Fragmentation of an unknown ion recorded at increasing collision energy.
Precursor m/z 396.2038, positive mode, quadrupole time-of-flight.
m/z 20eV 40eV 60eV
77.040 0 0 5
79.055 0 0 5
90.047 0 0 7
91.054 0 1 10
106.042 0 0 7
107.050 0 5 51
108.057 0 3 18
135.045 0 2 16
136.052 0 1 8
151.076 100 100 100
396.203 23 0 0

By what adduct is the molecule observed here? [M+H]+. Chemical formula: C21H25N5O3. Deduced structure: COc1ccc(Cn2ncc(C)c2NC(=O)c2cc(N(C)C)ccn2)cc1OC.
